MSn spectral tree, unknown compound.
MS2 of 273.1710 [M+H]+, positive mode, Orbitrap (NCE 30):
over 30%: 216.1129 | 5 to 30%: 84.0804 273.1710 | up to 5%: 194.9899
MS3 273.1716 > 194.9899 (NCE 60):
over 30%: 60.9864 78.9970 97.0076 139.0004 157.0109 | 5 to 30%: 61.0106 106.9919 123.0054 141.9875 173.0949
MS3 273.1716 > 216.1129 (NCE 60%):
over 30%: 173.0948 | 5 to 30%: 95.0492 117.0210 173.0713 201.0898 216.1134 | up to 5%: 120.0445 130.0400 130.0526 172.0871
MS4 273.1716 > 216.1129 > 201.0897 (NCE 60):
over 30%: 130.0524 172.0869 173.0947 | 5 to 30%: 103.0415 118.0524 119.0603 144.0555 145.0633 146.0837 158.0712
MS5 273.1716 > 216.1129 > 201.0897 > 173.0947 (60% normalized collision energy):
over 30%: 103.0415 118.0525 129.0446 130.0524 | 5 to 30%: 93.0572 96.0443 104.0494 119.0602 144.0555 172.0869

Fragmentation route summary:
C15H21N4O+ -(C3H7N)-> C12H14N3O+ -(CH3)-> C11H11N3O+ -(CO)-> C10H11N3+
{"formula": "C15H20N4O", "smiles": "COc1ccc2nc(N3CCN(C)CC3)c(C)nc2c1", "name": "6-methoxy-3-methyl-2-(4-methylpiperazin-1-yl)quinoxaline"}
